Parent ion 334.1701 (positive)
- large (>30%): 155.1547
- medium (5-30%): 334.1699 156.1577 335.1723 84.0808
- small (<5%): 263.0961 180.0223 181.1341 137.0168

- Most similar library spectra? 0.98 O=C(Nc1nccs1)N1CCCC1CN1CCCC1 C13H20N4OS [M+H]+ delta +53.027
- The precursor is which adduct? [M+H]+
- Candidate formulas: C16H23N5OS (+1.5 ppm), C10H26Cl2FN7 (+5.2 ppm), C16H28FNOS2 (+9.6 ppm); 33 CHNOPSFCl formulas within 10 ppm
- Give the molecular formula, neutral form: C16H23N5OS
- Which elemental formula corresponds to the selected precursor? C16H24N5OS+
- Interpreted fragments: 263.0961 C12H15N4OS+, 155.1547 C9H19N2+, 84.0808 C5H10N+
- Structure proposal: O=C(NCc1cn2ccsc2n1)N1CCCC1CN1CCCC1
- MS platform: Bruker timsTOF Pro 2
- CE: 20 eV
- Collision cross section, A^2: 180.7
